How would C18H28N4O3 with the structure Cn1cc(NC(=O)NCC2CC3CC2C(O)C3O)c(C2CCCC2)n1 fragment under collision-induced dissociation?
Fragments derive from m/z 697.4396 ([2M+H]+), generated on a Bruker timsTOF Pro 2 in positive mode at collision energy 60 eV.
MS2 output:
DOMINANT, > 30 %: 192.1133 [C10H14N3O+] 349.2243 [C18H29N4O3+] | INTERMEDIATE, 5–30 %: 93.0707 [C7H9+] 95.0858 [C7H11+] 122.0955 [C8H12N+] 140.1045 166.1333 [C9H16N3+] 174.1029 [C10H12N3+] 193.1090 [C9H13N4O+] 209.1428
